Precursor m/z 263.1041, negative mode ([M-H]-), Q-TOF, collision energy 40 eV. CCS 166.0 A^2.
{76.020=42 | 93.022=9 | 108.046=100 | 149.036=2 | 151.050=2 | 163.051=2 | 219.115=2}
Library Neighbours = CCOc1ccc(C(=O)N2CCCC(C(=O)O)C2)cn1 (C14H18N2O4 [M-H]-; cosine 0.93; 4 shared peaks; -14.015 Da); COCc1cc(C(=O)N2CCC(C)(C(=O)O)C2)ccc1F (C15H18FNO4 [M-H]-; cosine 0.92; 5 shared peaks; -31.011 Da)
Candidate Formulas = C13H16N2O4 (+1.4 ppm), C14H12N6 (-3.7 ppm), C11H21O5P (-4.9 ppm), C11H21FN2S2 (-6.2 ppm), C12H19F2O2P (+8.7 ppm); 17 CHNOPSFCl formulas within 10 ppm
Formula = C13H16N2O4
Precursor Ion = C13H15N2O4-
Smiles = COc1ccc(C(=O)N2CCCC2CC(=O)O)cn1
Name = 2-[1-(6-methoxypyridine-3-carbonyl)pyrrolidin-2-yl]acetic acid
